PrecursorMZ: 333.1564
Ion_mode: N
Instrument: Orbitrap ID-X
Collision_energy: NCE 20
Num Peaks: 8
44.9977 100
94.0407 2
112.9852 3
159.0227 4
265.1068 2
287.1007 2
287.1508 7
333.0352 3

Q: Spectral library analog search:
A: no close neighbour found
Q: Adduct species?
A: [M+HCOO]-
Q: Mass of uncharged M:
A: 288.1586
Q: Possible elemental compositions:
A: C15H20N4O2 (-1.5 ppm), C8H17FN10O (+3.9 ppm), C8H20N10S (-3.9 ppm), C10H23F3N4S (-4.7 ppm); 10 CHNOPSFCl formulas within 5 ppm
Q: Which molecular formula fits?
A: C15H20N4O2
Q: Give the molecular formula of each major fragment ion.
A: 287.1508 C15H19N4O2-
Q: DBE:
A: 8
